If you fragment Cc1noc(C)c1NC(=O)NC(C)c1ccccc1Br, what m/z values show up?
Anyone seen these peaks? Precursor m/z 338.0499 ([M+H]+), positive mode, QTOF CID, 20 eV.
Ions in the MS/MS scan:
* 338.051[21] <C14H17BrN3O2+>
* 182.981[100] <C8H8Br+>
* 156.077[21] <C6H10N3O2+>
* 113.071[36] <C5H9N2O+>
* 104.062[5] <C8H8+>
* 96.045[12] <C5H6NO+>
* 86.061[5]
* 72.046[9] <C3H6NO+>
